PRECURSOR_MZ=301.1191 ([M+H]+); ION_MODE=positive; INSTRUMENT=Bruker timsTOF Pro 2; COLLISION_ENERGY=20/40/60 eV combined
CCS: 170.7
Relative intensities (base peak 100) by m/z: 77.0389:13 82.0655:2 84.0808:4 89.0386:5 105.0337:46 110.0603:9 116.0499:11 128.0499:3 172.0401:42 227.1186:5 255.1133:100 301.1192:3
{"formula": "C16H16N2O4", "smiles": "O=C(O)C1CCCCN1C(=O)c1cc(-c2ccccc2)on1", "name": "1-(5-phenyl-1,2-oxazole-3-carbonyl)piperidine-2-carboxylic acid"}
